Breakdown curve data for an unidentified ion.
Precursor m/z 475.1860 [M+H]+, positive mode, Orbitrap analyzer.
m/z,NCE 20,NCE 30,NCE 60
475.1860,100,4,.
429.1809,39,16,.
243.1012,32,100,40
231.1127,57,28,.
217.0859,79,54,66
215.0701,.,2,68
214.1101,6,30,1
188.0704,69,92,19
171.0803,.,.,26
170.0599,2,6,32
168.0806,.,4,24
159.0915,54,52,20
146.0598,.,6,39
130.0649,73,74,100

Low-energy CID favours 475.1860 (C27H27N2O6+), whereas high-energy CID favours 130.0649 (C9H8N+).
- Product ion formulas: 429.1809 C26H25N2O4+; 243.1012 C15H15O3+; 231.1127 C13H15N2O2+; 217.0859 C13H13O3+; 215.0701 C13H11O3+; 214.1101 C13H14N2O+; 188.0704 C11H10NO2+; 171.0803 C12H11O+
- State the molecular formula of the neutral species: C27H26N2O6
- Which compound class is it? Carboxylic acids and derivatives
- Suggested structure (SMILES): Cc1cc(OC(C)C(=O)NC(Cc2c[nH]c3ccccc23)C(=O)O)c2c3c(c(=O)oc2c1)CCC3
- What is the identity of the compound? EiM07-17202
